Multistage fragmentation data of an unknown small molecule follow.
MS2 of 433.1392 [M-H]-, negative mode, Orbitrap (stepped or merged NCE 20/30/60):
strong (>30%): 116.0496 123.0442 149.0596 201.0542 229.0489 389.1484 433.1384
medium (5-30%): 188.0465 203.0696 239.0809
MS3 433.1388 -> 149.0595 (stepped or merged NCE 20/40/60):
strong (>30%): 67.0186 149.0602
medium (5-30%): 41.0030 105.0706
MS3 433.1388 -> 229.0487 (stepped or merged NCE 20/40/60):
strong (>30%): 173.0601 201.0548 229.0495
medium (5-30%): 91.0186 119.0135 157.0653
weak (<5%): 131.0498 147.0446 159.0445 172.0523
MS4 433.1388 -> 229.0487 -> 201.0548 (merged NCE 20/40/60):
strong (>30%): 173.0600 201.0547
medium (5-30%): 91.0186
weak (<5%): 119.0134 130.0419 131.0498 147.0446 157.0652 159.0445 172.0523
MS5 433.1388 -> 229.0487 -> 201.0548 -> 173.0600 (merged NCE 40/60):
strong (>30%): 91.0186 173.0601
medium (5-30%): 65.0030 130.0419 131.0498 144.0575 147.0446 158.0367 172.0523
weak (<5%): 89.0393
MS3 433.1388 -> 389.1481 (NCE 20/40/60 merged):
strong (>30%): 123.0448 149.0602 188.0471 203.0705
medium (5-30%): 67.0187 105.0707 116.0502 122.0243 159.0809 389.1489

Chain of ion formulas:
C24H21N2O6- -(CO2)-> C23H21N2O4-
1. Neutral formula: C24H22N2O6
2. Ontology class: Organic acids and derivatives / Carboxylic acids and derivatives
3. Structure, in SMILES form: Cc1cc(O)c2c(C)c(CC(=O)NC(Cc3c[nH]c4ccccc34)C(=O)O)c(=O)oc2c1
